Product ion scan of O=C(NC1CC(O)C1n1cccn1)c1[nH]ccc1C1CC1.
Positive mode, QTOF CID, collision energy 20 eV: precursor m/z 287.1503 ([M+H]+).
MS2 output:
mzs = [86.060, 106.066, 108.081, 134.060, 154.098, 180.077, 287.151]
intensities = [2, 19, 2, 22, 100, 21, 5]
CCS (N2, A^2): 164.4
